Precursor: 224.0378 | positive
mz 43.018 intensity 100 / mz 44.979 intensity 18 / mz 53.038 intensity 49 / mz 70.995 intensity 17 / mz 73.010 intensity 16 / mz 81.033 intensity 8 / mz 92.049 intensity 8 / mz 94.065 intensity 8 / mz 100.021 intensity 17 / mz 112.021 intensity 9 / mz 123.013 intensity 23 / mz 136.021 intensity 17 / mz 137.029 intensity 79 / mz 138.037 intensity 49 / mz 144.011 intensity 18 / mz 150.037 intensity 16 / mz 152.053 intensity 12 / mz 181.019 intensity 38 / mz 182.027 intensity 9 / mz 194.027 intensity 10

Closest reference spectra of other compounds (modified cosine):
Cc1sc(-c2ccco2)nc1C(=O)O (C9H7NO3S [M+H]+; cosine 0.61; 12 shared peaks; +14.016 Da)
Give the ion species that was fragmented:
[M+H]+
MolecularFormula:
C10H9NO3S
Note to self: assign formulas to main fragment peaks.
181.019 C8H7NO2S+, 144.011 C5H6NO2S+, 138.037 C7H8NS+, 137.029 C7H7NS+, 53.038 C4H5+
Elucidated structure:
Cc1ccc(-c2nc(C)c(C(=O)O)s2)o1
MS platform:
Orbitrap ID-X
Energy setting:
60% (normalized)
